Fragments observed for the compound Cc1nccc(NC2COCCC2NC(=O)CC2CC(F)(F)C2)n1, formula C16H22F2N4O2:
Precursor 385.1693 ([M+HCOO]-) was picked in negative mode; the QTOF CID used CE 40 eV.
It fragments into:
strong (>30%): 233.1037 207.1246 108.0560 108.0450
medium (5-30%): 319.1574 299.1512 257.1404 134.0614
weak (<5%): 339.1611 190.0987 160.0878 134.0728
